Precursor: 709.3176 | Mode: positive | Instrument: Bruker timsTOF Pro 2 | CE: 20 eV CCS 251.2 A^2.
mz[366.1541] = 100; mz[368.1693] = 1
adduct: [2M+Na]+
neutral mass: 343.1644
formula: C17H21N5O3
fragments: 366.1541 C17H21N5NaO3+
